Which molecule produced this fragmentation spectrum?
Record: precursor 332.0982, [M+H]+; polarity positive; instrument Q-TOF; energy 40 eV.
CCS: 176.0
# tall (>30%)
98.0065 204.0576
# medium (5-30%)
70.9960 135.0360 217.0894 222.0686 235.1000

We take [M+H]+, so the intact neutral weighs 332.0982 - 1.0073 = 331.0909 Da.
10 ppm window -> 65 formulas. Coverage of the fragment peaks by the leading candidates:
C12H15F2N5O2S -1.6 ppm, 100%
C9H13F4N5O4 +1.7 ppm, 100%
C15H14FN5OS +1.9 ppm, 100%
C12H12F3N5O3 +5.1 ppm, 100%
On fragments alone C15H14FN5OS and C9H13F4N5O4 are a draw. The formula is C15H14FN5OS (+1.9 ppm, RDBE 11).
Assigned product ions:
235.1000 C11H12FN4O+, loss of C4H3NS
217.0894 C11H10FN4+, loss of C4H5NOS
204.0576 C10H7FN3O+, loss of C5H8N2S
Verdict: Cc1nc(C(=O)N(C)Cc2cscn2)nn1-c1ccc(F)cc1 (formula C15H14FN5OS).
